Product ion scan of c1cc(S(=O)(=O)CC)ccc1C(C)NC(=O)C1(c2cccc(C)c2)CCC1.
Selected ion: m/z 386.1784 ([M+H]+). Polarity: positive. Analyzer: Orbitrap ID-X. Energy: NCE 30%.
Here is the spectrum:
Masse 117.0699 Int. 3
Masse 121.0648 Int. 35
Masse 131.0855 Int. 100
Masse 144.0807 Int. 5
Masse 145.1012 Int. 55
Masse 162.0914 Int. 2
Masse 172.1122 Int. 9
Masse 173.0962 Int. 27
Masse 190.1226 Int. 42
Masse 197.0631 Int. 31
Masse 386.1778 Int. 3
